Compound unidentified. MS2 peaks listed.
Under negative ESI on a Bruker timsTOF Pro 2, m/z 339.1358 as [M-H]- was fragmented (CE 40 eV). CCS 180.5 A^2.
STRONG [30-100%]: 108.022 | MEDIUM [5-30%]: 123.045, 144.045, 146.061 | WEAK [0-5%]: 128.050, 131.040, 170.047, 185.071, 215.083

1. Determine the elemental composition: C19H20N2O4
2. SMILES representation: COc1ccc(OCCNC(=O)C2CC(=O)Nc3ccccc32)cc1
